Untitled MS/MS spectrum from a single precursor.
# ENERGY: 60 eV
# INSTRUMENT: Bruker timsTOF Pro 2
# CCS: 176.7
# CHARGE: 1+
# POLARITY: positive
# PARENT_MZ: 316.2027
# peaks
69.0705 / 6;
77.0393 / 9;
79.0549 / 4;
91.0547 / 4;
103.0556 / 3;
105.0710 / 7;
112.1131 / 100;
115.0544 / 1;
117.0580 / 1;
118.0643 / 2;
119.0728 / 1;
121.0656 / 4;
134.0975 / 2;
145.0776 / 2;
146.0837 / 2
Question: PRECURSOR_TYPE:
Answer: [M+H]+
Question: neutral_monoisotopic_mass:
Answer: 315.1947
Question: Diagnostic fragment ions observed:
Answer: 77.0393 = phenyl
Question: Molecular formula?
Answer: C18H25N3O2
Question: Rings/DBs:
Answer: 8
Question: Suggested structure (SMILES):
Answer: Cc1cc(C)cc(OCc2noc(CN(C)C3CCCC3)n2)c1
Question: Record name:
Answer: N-({3-[(3,5-dimethylphenoxy)methyl]-1,2,4-oxadiazol-5-yl}methyl)-N-methylcyclopentanamine
